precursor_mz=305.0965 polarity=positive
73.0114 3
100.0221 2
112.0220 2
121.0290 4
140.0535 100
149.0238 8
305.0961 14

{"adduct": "[M+H]+", "candidate_formulas": "C15H16N2O3S (+3.5 ppm), C9H16ClF3N4O2 (-7.1 ppm), C20H16OS (-9.7 ppm); 62 CHNOPSFCl formulas within 10 ppm", "formula": "C15H16N2O3S", "groups": "carboxylic acid, amide, benzene ring, thiazole", "smiles": "Cc1csc(C(C)CNC(=O)c2ccc(C(=O)O)cc2)n1", "instrument": "Bruker timsTOF Pro 2", "collision_energy": "20/40/60 eV combined", "ccs": "173.3"}
